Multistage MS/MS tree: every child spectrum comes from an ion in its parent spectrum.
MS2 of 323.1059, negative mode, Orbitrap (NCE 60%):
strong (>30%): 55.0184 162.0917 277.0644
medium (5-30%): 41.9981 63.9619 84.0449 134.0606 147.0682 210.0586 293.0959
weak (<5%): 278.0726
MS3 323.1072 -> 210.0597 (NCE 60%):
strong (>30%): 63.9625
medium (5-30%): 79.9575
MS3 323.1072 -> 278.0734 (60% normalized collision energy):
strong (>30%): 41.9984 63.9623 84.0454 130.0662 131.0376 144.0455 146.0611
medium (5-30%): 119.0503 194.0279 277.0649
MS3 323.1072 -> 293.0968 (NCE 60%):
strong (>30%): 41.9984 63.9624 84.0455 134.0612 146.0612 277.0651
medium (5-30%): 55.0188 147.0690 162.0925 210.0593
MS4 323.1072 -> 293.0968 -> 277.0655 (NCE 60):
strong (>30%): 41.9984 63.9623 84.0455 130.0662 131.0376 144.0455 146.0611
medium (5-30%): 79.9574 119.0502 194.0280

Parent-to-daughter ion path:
C15H19N2O4S- -(C5H7NO2)-> C10H12NO2S-
C15H19N2O4S- -(C2H5O)-> C13H14N2O3S-
C15H19N2O4S- -(CH2O)-> C14H17N2O3S- -(CH4)-> C13H13N2O3S-
- PRECURSOR_TYPE: [M-H]-
- Molecular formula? C15H20N2O4S
- Assigned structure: c1(S(=O)(=O)NC(=O)C2(C)COC2)ccc2c(c1)N(C)CCC2
